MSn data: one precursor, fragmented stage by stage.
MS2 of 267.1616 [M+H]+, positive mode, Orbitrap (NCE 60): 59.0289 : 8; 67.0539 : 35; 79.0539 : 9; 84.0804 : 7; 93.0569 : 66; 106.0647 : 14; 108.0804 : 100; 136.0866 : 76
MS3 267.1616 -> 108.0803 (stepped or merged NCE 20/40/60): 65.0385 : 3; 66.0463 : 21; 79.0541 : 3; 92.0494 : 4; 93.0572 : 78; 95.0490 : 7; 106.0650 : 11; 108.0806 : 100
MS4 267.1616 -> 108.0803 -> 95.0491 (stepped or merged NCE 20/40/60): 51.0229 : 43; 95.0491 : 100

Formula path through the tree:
C13H20FN4O+ -(C6H10FN3O)-> C7H10N+
{"formula": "C13H19FN4O", "smiles": "Cn1nnc2c1CC(C(=O)N1CCCC1CF)CC2"}
